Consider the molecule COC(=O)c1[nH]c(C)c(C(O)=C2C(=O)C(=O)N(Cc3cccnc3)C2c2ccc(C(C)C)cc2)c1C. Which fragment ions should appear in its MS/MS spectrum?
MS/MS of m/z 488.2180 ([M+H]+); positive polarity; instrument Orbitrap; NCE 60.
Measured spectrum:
92.049 188
93.057 85
94.065 184
119.060 37
122.059 21
131.049 194
135.055 999
157.028 71
163.050 25
221.106 34
263.154 21
335.138 62
